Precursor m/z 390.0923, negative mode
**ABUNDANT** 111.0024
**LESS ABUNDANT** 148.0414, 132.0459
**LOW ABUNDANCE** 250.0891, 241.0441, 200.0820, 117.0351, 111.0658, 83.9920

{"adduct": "[M-H]-", "formula": "C21H17N3O3S", "precursor_ion": "C21H16N3O3S-", "smiles": "Cc1ccc(NC(=O)c2oc3ccccc3c2CSc2ncccn2)c(O)c1", "name": "N-(2-hydroxy-4-methylphenyl)-3-[(pyrimidin-2-ylsulfanyl)methyl]-1-benzofuran-2-carboxamide", "instrument": "Bruker timsTOF Pro 2", "collision_energy": "40 eV", "ccs": "195.2"}
